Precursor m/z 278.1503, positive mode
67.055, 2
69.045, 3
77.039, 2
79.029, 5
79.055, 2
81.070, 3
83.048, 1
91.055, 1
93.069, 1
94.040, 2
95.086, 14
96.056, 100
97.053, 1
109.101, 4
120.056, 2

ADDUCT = [M+H]+
NEUTRAL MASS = 277.1426
CANDIDATE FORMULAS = C14H19N3O3 (+1.4 ppm), C12H24NO4P (-4.6 ppm), C9H19F4N3O2 (+6.1 ppm), C14H19F4N (-8.4 ppm); 11 CHNOPSFCl formulas within 10 ppm
FORMULA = C14H19N3O3
FRAGMENTS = 109.101 C8H13+; 96.056 C4H6N3+; 95.086 C7H11+; 79.029 C4H3N2+; 69.045 C3H5N2+
RDBE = 7
SMILES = O=C(O)Cn1ccc(NC(=O)CC2CC3CCC2C3)n1
NAME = 2-[3-(2-{bicyclo[2.2.1]heptan-2-yl}acetamido)-1H-pyrazol-1-yl]acetic acid
INSTRUMENT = Bruker timsTOF Pro 2
COLLISION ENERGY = 60 eV
CCS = 171.4
